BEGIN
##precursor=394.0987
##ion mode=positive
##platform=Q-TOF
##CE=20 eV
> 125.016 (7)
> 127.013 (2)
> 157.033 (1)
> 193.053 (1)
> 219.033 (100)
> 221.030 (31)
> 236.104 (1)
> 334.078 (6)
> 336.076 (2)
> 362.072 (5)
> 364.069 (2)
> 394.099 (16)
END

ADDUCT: [M+H]+
FORMULA: C18H20ClN3O3S
SMILES: COC(=O)C1(NC(=O)c2cnn(Cc3ccccc3Cl)c2)CCSCC1
NAME: methyl 4-{1-[(2-chlorophenyl)methyl]-1H-pyrazole-4-amido}thiane-4-carboxylate
